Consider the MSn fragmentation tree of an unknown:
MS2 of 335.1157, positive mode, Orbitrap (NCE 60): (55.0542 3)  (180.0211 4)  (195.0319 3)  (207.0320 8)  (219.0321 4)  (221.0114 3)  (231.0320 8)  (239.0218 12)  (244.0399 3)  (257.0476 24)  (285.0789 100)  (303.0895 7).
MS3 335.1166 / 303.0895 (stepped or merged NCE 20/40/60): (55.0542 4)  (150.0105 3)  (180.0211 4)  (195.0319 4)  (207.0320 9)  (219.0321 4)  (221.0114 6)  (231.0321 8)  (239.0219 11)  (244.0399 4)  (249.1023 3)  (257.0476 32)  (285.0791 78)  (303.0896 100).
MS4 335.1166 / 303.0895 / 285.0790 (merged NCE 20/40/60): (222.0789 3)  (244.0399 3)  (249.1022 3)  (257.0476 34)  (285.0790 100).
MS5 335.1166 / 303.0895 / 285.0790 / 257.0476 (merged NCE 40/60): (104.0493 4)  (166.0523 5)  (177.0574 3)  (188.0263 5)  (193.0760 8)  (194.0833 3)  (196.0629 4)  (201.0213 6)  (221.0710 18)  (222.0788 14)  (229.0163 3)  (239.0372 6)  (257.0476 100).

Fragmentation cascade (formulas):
C17H20ClN2O3+, minus CH4O gives C16H16ClN2O2+, minus H2O gives C16H14ClN2O+, minus C2H4 gives C14H10ClN2O+
Which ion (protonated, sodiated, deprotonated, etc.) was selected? [M+H]+
Formula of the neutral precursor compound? C17H19ClN2O3
To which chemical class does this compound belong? Organoheterocyclic compounds > Quinolines and derivatives > Quinolones and derivatives
SMILES: COC(=O)c1c(NC2CCCCC2)c2cccc(Cl)c2[nH]c1=O
What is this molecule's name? METHYL 8-CHLORO-4-(CYCLOHEXYLAMINO)-2-OXO-1,2-DIHYDROQUINOLINE-3-CARBOXYLATE
